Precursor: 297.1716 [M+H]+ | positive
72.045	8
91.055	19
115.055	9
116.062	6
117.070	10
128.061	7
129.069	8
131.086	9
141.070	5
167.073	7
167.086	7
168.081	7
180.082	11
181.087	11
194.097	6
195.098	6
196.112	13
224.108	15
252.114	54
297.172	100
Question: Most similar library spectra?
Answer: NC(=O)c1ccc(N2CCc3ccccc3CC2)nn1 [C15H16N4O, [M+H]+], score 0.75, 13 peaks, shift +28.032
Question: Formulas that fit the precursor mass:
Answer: C17H20N4O (+2.1 ppm), C9H24N6O3S (+4.3 ppm), C14H26F2O2S (+7.3 ppm), C13H26ClFN2O2 (-8.0 ppm); 20 CHNOPSFCl formulas within 10 ppm
Question: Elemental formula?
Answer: C17H20N4O
Question: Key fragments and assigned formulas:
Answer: 252.114 C15H14N3O+, 131.086 C10H11+, 129.069 C10H9+, 128.061 C10H8+, 117.070 C9H9+, 115.055 C9H7+, 91.055 C7H7+, 72.045 C3H6NO+
Question: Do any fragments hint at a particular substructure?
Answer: 91.055 = benzyl/tropylium
Question: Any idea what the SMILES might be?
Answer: O=C(c1ccc(N2CCc3ccccc3CC2)nn1)N(C)C
Question: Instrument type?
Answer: Bruker timsTOF Pro 2
Question: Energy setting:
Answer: stepped 20/40/60 eV
Question: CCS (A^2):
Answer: 169.9
